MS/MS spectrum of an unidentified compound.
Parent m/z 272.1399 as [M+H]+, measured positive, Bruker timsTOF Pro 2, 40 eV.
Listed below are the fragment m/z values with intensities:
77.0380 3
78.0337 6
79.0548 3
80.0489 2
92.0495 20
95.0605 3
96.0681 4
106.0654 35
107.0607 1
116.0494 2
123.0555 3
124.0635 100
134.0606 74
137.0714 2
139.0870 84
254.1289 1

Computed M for [M+H]+: 272.1399 - 1.0073 = 271.1326
Q: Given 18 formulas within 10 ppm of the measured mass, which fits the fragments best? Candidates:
C7H19ClFN7O +1.0 ppm, 52%
C15H17N3O2 +2.0 ppm, 98%
C12H18FN3O3 -2.2 ppm, 98%
C10H18ClN7 +5.2 ppm, 43%
C8H14FN9O +7.7 ppm, 98%
Candidate C15H17N3O2 preferred (+2.0 ppm, RDBE 9); candidates such as C12H18FN3O3 achieve the same coverage only with more heteroatom kinds.
Observed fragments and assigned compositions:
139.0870 C7H11N2O+, loss of C8H7NO
134.0606 C8H8NO+, loss of C7H10N2O
124.0635 C6H8N2O+, loss of C9H10NO
106.0654 C7H8N+, loss of C8H10N2O2
92.0495 C6H6N+, loss of C9H12N2O2
Likely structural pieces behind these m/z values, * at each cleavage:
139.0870 *Nc1nc(C)ccc1OC
134.0606 *C(=O)CCc1cccnc1
106.0654 *CCc1cccnc1
92.0495 *Cc1cccnc1
The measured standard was N-(3-methoxy-6-methylpyridin-2-yl)-3-(pyridin-3-yl)propanamide (C15H17N3O2), SMILES COc1ccc(C)nc1NC(=O)CCc1cccnc1.
